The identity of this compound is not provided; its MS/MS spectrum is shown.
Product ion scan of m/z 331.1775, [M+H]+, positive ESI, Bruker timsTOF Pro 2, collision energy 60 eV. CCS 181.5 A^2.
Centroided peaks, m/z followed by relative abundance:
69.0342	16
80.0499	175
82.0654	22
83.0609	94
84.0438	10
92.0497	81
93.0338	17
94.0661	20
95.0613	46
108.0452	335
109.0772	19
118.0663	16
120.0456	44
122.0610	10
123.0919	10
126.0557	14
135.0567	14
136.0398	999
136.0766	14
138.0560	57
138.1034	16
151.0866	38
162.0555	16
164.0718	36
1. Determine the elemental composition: C17H22N4O3
2. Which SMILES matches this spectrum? CCOc1nc(C)ccc1C(=O)NC1CCOC1c1ccnn1C
